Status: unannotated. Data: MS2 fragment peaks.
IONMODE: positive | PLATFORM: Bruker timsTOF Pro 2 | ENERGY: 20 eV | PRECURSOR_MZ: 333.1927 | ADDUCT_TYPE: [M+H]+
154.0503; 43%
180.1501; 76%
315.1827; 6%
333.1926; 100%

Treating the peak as [M+H]+ leaves a neutral of 333.1927 - 1.0073 = 332.1854 Da.
The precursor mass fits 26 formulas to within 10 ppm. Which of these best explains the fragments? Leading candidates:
C10H24N10OS -0.3 ppm, 100%
C14H25FN4O4 -1.7 ppm, 100%
C17H24N4O3 +1.8 ppm, 100%
C15H29N2O4P -3.2 ppm, 100%
C12H25ClN8O +4.3 ppm, 100%
Tied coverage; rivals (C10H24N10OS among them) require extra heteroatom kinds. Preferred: C17H24N4O3, +1.8 ppm, RDBE 8.
Product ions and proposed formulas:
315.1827 C17H23N4O2+, loss of water (H2O)
180.1501 C10H18N3+, loss of C7H7NO3
154.0503 C7H8NO3+, loss of C10H17N3
Fragment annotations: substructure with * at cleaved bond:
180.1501 *Nc1cc(CC2CCCCC2)n[nH]1
154.0503 *C(=O)CCN1C(=O)CCC1=O
Note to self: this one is O=C(CCN1C(=O)CCC1=O)Nc1cc(CC2CCCCC2)n[nH]1, C17H24N4O3.
